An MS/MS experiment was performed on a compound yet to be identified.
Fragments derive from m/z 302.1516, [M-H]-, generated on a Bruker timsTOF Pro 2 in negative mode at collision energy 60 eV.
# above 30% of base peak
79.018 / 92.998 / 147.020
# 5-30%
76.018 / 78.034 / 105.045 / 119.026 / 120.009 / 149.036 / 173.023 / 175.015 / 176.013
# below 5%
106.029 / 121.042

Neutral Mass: 303.1583
Fragments: 175.015 C8H3N2O3-; 149.036 C7H5N2O2-; 147.020 C7H3N2O2-; 120.009 C6H2NO2-; 119.026 C6H3N2O-; 105.045 C6H5N2-; 79.018 C5H3O-; 78.034 C5H4N-
Formula: C16H21N3O3
Rdbe: 8
Smiles: c12c(C(=O)NC3CCCCCCC3)c(C)oc1nc[nH]c2=O
